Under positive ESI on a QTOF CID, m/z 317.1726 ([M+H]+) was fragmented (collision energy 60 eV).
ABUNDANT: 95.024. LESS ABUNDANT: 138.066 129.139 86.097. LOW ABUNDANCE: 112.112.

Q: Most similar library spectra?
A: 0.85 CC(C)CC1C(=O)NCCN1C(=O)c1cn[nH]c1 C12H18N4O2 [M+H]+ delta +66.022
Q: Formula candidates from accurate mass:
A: C17H23F3O2 (+1.0 ppm), C15H20N6O2 (+1.7 ppm), C12H26F2N2O3S (+6.7 ppm), C10H18F2N10 (-9.7 ppm); 32 CHNOPSFCl formulas within 10 ppm
Q: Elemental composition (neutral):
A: C15H20N6O2
Q: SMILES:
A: CCCC1CN(C(=O)c2cn[nH]c2)CCN1C(=O)c1cn[nH]c1
